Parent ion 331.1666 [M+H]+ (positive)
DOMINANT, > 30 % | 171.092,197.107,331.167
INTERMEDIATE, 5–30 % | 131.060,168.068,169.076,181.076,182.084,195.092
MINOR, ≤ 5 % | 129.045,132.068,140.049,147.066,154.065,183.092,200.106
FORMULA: C19H18N6
NAME: 2-(1-{pyrazolo[1,5-a]pyrazin-4-yl}piperidin-4-yl)-1,8-naphthyridine
SMILES: c1cnc2nc(C3CCN(c4nccn5nccc45)CC3)ccc2c1
INSTRUMENT: Orbitrap ID-X, MSn scans merged into one pseudo-MS2
COLLISION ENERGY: merged NCE 20/40/45/60
